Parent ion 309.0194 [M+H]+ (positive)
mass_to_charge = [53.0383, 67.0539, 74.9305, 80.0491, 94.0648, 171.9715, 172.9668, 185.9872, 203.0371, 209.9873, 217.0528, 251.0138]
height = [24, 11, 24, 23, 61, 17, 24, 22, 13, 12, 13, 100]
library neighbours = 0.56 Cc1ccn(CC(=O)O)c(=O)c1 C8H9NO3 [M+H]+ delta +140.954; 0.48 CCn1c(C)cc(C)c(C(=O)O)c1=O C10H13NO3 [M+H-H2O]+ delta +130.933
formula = C14H10Cl2N2O2
fragments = 251.0138 C12H9Cl2N2+, 217.0528 C12H10ClN2+
smiles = Cc1cc(=O)oc2c1c(C)nn2-c1cc(Cl)ccc1Cl
instrument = Orbitrap ID-X
collision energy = NCE 60
